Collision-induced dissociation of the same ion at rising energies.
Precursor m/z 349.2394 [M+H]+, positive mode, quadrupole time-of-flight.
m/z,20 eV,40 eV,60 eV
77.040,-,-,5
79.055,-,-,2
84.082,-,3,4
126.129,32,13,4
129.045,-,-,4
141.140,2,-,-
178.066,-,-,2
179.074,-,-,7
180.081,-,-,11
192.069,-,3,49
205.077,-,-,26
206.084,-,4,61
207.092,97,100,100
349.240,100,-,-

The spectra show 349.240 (C22H29N4+) as the strongest signal at low energy, with 207.092 (C14H11N2+) taking its place at high energy.
Fragments	207.092 C14H11N2+; 206.084 C14H10N2+; 205.077 C14H9N2+; 192.069 C13H8N2+; 126.129 C8H16N+
Formula	C22H28N4
Name	N-{[4-(1H-1,3-benzodiazol-1-yl)phenyl]methyl}-1-(propan-2-yl)piperidin-4-amine
Smiles	CC(C)N1CCC(NCc2ccc(-n3cnc4ccccc43)cc2)CC1
